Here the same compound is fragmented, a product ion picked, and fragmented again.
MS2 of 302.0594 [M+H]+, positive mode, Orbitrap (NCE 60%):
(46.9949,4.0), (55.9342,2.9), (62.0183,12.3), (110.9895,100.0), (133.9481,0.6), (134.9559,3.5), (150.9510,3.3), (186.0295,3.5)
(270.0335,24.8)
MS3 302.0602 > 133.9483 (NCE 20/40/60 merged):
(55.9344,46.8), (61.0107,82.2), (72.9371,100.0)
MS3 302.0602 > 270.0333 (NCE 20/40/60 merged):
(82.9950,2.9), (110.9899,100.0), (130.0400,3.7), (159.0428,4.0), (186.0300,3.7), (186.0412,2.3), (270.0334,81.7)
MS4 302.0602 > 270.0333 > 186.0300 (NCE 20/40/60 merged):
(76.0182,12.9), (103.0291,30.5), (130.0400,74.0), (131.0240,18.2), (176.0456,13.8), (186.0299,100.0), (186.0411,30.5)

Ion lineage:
C14H12N3O3S+ -(CH4O)-> C13H8N3O2S+ -(C4H4S)-> C9H4N3O2+
FORMULA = C14H11N3O3S
CLASS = Organoheterocyclic compounds / Benzimidazoles
SMILES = COC(=O)Nc1nc2ccc(C(=O)c3cccs3)cc2[nH]1
NAME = nocodazole
